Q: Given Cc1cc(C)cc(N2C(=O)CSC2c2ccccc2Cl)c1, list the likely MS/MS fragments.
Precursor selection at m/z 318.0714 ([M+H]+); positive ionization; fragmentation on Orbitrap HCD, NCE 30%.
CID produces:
- major (over 30%): 132.081	154.972	244.089	318.072
- moderate (5 to 30%): 125.015	134.096	137.015	141.010	148.076	162.091	178.069	206.064
